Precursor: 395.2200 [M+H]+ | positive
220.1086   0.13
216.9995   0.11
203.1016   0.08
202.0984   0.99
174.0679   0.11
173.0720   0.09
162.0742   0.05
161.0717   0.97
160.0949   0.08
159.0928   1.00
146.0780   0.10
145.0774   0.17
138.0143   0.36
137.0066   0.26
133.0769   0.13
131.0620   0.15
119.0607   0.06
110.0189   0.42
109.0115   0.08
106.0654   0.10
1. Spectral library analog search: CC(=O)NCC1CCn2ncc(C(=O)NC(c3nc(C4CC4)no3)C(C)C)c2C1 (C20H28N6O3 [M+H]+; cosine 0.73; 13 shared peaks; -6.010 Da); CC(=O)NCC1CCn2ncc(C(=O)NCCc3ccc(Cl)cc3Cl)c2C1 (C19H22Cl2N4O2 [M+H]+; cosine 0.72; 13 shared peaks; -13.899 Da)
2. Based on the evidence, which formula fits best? C21H26N6O2
3. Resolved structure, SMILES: CC(=O)NCC1CCn2ncc(C(=O)NCCc3nc4ccccc4n3C)c2C1
4. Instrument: Bruker timsTOF Pro 2
5. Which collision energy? 60 eV
6. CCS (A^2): 191.1
